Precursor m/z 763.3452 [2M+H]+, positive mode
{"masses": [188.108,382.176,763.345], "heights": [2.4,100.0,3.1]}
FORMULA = C21H23N3O4
FRAGMENTS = 382.176 C21H24N3O4+
SMILES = NC(=O)c1ccc(CNC(=O)N2CCC(c3ccccc3C(=O)O)CC2)cc1
INSTRUMENT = Bruker timsTOF Pro 2
COLLISION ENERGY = 20 eV
CCS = 255.7
